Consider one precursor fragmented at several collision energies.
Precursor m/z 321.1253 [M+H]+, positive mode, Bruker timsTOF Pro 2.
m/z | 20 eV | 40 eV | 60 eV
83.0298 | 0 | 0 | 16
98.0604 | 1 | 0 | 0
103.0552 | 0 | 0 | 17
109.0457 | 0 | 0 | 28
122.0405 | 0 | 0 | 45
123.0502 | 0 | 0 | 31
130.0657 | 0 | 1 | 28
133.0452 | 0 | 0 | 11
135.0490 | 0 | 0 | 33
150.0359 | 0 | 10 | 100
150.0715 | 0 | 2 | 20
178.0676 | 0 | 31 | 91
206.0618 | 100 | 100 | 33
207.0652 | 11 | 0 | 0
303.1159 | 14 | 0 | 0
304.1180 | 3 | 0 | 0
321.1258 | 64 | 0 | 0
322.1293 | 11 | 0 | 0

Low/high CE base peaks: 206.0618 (C11H9FNO2+) / 150.0359 (C8H5FNO+).
{"fragments": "303.1159 C16H16FN2O3+, 206.0618 C11H9FNO2+, 178.0676 C10H9FNO+, 150.0715 C9H9FN+, 150.0359 C8H5FNO+, 135.0490 C8H6FN+, 133.0452 C9H6F+, 130.0657 C9H8N+", "formula": "C16H17FN2O4", "smiles": "C1(C(=O)O)CCN(C(=O)c2cc(N3CCCC3=O)ccc2F)C1"}
